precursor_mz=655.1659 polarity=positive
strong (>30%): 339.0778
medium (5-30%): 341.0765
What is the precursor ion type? [2M+Na]+. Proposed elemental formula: C16H16N2O3S. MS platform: Bruker timsTOF Pro 2. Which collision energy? 40 eV. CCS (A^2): 226.0.
